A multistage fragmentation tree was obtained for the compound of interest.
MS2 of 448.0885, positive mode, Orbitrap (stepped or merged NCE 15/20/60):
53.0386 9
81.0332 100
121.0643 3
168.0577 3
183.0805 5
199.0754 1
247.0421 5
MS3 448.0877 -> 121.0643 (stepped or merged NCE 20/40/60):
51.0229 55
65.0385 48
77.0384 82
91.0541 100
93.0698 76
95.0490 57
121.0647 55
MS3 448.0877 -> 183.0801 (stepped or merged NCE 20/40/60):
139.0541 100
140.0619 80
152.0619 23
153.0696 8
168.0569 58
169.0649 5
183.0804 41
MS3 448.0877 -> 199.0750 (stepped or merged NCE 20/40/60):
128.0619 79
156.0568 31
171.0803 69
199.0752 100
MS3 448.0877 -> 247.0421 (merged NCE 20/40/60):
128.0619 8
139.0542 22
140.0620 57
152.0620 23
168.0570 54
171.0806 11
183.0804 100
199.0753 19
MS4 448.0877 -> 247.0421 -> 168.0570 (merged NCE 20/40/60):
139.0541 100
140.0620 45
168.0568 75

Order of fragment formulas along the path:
C21H22NO6S2+ -(C8H11NO5S2)-> C13H11O+
C21H22NO6S2+ -(C8H11NO3S)-> C13H11O3S+ -(CH3O2S)-> C12H8O+
ADDUCT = [M+H]+
FORMULA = C21H21NO6S2
SMILES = COc1ccc(-c2ccc(S(=O)(=O)N3CC(S(=O)(=O)Cc4ccco4)C3)cc2)cc1
